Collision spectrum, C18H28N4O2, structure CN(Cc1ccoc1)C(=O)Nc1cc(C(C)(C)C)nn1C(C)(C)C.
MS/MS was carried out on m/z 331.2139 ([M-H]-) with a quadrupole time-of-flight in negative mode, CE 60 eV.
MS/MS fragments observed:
(92.052 3%)
(137.096 5%)
(138.105 3%)
(148.051 78%)
(149.060 44%)
(164.083 100%)
Collision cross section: 189.8
